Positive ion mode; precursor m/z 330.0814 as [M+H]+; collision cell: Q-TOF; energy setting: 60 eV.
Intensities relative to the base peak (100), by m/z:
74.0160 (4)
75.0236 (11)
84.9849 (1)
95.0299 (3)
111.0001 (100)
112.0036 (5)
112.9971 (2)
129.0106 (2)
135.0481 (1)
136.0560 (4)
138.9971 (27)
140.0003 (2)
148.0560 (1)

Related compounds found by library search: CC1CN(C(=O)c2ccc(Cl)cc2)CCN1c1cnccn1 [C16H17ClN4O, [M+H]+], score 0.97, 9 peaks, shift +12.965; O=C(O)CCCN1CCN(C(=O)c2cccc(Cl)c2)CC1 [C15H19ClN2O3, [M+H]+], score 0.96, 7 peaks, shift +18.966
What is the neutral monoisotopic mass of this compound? 329.0731
Formula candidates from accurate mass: C17H13ClFN3O (+3.1 ppm), C12H13F2N5O2S (-5.1 ppm), C9H16F5NO4S (+6.4 ppm), C20H9F2N3 (-7.1 ppm), C11H18Cl2FN3O3 (+9.7 ppm); 71 CHNOPSFCl formulas within 10 ppm
Elemental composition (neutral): C17H13ClFN3O
Determine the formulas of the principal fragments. 111.0001 C6H4Cl+
Can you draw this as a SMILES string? Cc1c(NC(=O)c2cccc(Cl)c2)cnn1-c1ccccc1F
